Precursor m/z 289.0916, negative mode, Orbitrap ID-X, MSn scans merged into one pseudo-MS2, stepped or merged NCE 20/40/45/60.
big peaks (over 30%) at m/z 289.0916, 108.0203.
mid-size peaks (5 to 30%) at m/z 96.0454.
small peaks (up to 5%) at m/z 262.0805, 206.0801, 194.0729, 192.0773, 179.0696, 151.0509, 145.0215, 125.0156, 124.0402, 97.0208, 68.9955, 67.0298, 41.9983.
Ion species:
[M-H]-
Which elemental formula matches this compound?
C11H13F3N4O2
SMILES:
O=C1CCCC(C(=O)Nc2cnn(CC(F)(F)F)c2)N1
